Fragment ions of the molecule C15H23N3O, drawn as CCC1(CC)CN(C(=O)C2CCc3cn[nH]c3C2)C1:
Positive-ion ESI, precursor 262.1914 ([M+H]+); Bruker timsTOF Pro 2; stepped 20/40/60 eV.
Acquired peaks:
strong (>30%): 114.129 121.077 262.192
medium (5-30%): 77.039 80.050 81.045 94.066
weak (<5%): 81.057 93.058 104.050 106.053 149.072
Ion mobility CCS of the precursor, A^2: 166.0
